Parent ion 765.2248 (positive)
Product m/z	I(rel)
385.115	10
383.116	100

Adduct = [2M+H]+
Neutral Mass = 382.1084
Formula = C21H19ClN2O3
Rdbe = 13
Instrument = Bruker timsTOF Pro 2
Collision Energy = 20 eV
Ccs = 264.6
